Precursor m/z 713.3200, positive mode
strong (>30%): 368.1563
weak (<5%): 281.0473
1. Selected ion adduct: [2M+Na]+
2. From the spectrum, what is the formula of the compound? C19H21F2N3O
3. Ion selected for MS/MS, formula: C38H42F4N6NaO2+
4. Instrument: Bruker timsTOF Pro 2
5. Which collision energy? 60 eV
6. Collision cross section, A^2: 259.0
